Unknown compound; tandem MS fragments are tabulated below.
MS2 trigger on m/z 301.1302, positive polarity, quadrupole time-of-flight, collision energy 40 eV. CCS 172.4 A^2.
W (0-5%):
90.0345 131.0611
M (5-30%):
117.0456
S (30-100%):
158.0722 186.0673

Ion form [M+H]+; neutral M computed as 301.1302 - 1.0073 = 300.1229.
We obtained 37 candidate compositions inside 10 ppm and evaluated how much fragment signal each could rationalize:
C12H17FN4O4 -1.5 ppm, 100%
C15H16N4O3 +2.3 ppm, 100%
C15H16F4N2 -6.8 ppm, 100%
The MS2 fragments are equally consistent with C15H16N4O3 and with C15H16F4N2; C15H16N4O3 is the formula (+2.3 ppm, RDBE 10).
Candidate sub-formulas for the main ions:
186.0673 C10H8N3O+, loss of C5H9NO2
158.0722 C9H8N3+, loss of C6H9NO3
90.0345 C6H4N+, loss of C9H13N3O3
The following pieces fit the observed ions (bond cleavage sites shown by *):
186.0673 *C(=O)c1ccc(-c2nnc(C)[nH]2)cc1
158.0722 *c1ccc(-c2nnc(C)[nH]2)cc1
Taken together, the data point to 1-[4-(5-methyl-4H-1,2,4-triazol-3-yl)benzoyl]pyrrolidine-3-carboxylic acid (C15H16N4O3; Cc1nnc(-c2ccc(C(=O)N3CCC(C(=O)O)C3)cc2)[nH]1).
